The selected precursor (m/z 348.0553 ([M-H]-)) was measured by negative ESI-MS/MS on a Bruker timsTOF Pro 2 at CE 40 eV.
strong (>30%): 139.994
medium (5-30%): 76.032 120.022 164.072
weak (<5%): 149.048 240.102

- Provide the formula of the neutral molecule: C16H15NO6S
- Major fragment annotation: 139.994 C6H4O2S-, 120.022 C7H4O2-, 76.032 C6H4-
- Functional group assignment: carboxylic acid; methoxy; aniline nitrogen; sulfonamide; benzene ring
- SMILES: C1CN(S(=O)(=O)c2ccc(C(=O)O)cc2)c2cc(OC)ccc2O1
